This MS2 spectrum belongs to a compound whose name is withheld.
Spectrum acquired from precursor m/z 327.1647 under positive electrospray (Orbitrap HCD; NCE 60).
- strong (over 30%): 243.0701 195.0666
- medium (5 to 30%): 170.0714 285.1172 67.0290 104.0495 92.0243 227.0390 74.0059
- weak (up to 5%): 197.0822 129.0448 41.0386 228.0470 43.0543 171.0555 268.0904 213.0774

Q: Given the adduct [M+H]+, what is the neutral mass? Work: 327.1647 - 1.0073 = 326.1574 Da.
20 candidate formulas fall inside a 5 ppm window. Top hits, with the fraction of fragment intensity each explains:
C18H22N4S +2.8 ppm, 98%
C10H18N10O3 +3.3 ppm, 68%
C14H27FO5S +3.4 ppm, 70%
C8H20F2N10S +4.0 ppm, 86%
C16H24FN2O2P +4.5 ppm, 62%
The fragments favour C18H22N4S (+2.8 ppm; RDBE 10).
Major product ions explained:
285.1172 C15H17N4S+, loss of propene (C3H6)
243.0701 C12H11N4S+, loss of C6H12
41.0386 C3H5+, loss of C15H18N4S
Fragment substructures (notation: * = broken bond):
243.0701 *N(*)c1nc(SC)nc(-c2ccccc2)c1C#N
In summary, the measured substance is CCCN(CCC)c1nc(SC)nc(-c2ccccc2)c1C#N, of composition C18H22N4S.
